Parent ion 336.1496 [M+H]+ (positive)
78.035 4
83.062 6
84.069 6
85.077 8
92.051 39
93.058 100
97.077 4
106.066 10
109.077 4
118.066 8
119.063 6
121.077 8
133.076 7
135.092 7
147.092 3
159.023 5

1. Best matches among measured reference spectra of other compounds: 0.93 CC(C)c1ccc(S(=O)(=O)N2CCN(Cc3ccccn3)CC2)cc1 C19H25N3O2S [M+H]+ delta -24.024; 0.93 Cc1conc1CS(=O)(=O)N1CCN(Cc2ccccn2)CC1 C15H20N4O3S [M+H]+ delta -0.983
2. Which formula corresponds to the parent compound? C15H21N5O2S
3. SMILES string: Cc1nc(S(=O)(=O)N2CCN(Cc3ccccn3)CC2)cn1C
4. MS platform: Bruker timsTOF Pro 2
5. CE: 60 eV
6. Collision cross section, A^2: 178.9
